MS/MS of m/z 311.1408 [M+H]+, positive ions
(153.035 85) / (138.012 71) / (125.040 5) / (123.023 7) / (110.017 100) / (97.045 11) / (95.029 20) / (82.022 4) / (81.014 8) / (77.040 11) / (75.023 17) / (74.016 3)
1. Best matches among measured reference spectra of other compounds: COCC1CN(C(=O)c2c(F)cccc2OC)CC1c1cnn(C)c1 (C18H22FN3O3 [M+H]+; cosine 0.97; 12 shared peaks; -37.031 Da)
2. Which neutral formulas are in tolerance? C15H19FN2O4 (+2.1 ppm), C16H20F2N2S (+6.4 ppm), C6H18F4N8S (+7.7 ppm), C12H19N6O2P (+9.1 ppm), C13H18F4N2O2 (+9.9 ppm); 38 CHNOPSFCl formulas within 10 ppm
3. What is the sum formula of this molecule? C15H19FN2O4
4. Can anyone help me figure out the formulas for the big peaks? 153.035 C8H6FO2+; 138.012 C7H3FO2+; 110.017 C6H3FO+; 95.029 C6H4F+; 75.023 C6H3+
5. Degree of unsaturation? 7
6. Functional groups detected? amide, alcohol, methoxy, benzene ring, piperidine, aryl fluoride
7. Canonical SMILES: OC1(CC(N)=O)CCCN(C(=O)c2c(F)cccc2OC)C1
8. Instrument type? Bruker timsTOF Pro 2
9. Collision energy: 60 eV
10. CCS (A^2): 164.3
